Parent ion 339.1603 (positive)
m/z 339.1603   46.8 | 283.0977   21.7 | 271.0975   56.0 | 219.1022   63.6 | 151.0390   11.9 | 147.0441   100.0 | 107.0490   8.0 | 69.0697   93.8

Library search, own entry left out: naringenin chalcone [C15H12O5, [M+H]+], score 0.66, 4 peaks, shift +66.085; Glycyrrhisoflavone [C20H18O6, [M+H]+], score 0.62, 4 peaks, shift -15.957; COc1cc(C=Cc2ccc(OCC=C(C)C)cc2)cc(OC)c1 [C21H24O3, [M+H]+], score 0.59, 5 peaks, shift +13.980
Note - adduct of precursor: [M+H]+
Which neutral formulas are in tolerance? C15H28Cl2N2O2 (+0.7 ppm), C14H28ClN2O3P (+1.2 ppm), C21H22O4 (+3.6 ppm), C19H19FN4O (-3.7 ppm), C11H21ClF2N8 (-4.6 ppm); 25 CHNOPSFCl formulas within 5 ppm
Predicted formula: C21H22O4
Precursor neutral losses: C4H8 (butene) to 283.0977; C5H8 (isoprene (C5H8)) to 271.0975
Rings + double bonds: 11
Annotation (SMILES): COc1cc2c(cc1CC=C(C)C)C(=O)CC(c1ccc(O)cc1)O2
Which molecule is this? Bavachinin
Exam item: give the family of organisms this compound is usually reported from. Fabaceae
Instrument: Orbitrap ID-X
Energy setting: NCE 30%
